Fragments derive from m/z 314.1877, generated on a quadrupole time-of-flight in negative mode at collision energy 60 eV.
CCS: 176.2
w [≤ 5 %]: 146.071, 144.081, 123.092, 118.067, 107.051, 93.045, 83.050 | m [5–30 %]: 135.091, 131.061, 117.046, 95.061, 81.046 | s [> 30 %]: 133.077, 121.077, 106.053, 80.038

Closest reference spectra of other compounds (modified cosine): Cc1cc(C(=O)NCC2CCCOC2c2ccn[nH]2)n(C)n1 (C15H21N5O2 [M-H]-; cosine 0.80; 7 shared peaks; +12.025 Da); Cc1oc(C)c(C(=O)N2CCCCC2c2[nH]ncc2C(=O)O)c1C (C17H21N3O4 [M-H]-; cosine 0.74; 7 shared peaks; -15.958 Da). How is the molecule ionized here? [M-H]-. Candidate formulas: C18H25N3O2 (+0.9 ppm), C16H30NO3P (-4.3 ppm), C11H22FN9O (+5.8 ppm), C16H24F3N3 (+8.7 ppm); 18 CHNOPSFCl formulas within 10 ppm. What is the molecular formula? C18H25N3O2. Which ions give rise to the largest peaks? 133.077 C8H9N2-, 121.077 C7H9N2-, 80.038 C4H4N2-. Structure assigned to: {3-[1-({[(2R,3S)-2-(1H-pyrazol-5-yl)oxan-3-yl]methyl}amino)ethyl]phenyl}methanol. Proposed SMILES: CC(NCC1CCCOC1c1ccn[nH]1)c1cccc(CO)c1.
